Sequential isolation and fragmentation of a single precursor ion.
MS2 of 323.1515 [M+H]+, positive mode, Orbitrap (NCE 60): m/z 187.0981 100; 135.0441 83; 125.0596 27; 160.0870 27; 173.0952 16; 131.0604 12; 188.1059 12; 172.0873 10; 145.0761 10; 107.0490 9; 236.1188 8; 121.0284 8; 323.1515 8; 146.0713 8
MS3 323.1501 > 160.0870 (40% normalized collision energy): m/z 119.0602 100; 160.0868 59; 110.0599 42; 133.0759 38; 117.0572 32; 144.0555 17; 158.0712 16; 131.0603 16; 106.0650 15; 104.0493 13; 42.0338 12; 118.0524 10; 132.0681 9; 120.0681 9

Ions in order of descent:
C18H19N4O2+ -(C9H9NO2)-> C9H10N3+
formula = C18H18N4O2
smiles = c1cc(CNC(=O)c2cccc(OC)c2)cc(-c2cnn(C)c2)n1
